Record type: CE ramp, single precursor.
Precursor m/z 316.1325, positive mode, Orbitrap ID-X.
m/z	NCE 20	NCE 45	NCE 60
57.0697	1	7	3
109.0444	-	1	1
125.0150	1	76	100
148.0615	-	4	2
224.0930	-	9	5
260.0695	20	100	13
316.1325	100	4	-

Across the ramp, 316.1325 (C16H19ClN5+) is the base peak at the low end and 125.0150 (C7H6Cl+) at the high end.
Adduct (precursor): [M+H]+. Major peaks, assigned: 260.0695 C12H11ClN5+; 125.0150 C7H6Cl+. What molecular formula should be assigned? C16H18ClN5. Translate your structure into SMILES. CCC(C)Nc1ncnc2c1cnn2Cc1ccc(Cl)cc1.
